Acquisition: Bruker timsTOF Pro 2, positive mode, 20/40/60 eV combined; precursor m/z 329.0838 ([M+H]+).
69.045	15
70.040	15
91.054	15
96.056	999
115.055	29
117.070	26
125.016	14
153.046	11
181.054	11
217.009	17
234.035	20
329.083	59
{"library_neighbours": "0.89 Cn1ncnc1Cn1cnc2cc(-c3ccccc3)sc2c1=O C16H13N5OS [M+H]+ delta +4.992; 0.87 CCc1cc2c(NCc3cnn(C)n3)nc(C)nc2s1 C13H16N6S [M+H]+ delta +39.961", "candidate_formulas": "C13H17ClN4O2S (+1.4 ppm), C15H17FO5S (-4.7 ppm), C7H17F4N4O2PS (+5.9 ppm); 89 CHNOPSFCl formulas within 10 ppm", "formula": "C13H17ClN4O2S", "fragments": "96.056 C4H6N3+", "rdbe": "7", "groups": "sulfonamide, benzene ring, aryl chloride", "smiles": "CC(C)c1ccc(Cl)c(S(=O)(=O)NC(C)c2nc[nH]n2)c1"}
